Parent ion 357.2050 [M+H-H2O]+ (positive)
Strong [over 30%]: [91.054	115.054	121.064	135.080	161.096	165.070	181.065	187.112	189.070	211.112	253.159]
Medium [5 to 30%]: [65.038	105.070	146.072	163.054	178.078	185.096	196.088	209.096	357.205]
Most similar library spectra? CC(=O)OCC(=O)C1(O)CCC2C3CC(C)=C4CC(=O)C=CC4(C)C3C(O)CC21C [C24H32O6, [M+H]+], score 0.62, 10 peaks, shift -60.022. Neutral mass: 374.2093. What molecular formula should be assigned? C22H30O5. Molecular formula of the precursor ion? C22H29O4+. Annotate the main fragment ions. 253.159 C18H21O+; 211.112 C15H15O+; 187.112 C13H15O+; 165.070 C13H9+; 161.096 C11H13O+; 135.080 C9H11O+; 115.054 C9H7+; 91.054 C7H7+. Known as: methylprednisolone. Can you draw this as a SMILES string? CC1CC2C(C(O)CC3(C)C2CCC3(O)C(=O)CO)C2(C)C=CC(=O)C=C12. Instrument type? Orbitrap ID-X, MSn scans merged into one pseudo-MS2. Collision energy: NCE 20/30/40/60 merged.
